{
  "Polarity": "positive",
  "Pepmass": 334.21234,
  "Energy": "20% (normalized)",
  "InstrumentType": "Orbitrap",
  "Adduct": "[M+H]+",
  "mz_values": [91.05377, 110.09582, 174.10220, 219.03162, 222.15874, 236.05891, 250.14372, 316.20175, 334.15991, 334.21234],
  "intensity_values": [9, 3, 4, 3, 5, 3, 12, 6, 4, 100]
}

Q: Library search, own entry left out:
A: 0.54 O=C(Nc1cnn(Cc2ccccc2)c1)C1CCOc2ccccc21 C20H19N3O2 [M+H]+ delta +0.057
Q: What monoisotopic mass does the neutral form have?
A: 333.2052
Q: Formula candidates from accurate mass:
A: C18H27N3O3 (-0.5 ppm), C12H28N7O2P (+2.6 ppm), C15H28FN3O4 (-4.0 ppm); 9 CHNOPSFCl formulas within 5 ppm
Q: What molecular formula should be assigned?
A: C18H27N3O3
Q: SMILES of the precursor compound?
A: CC(C)c1noc(C23CCCC2CN(CC2(CC(=O)O)CC2)C3)n1
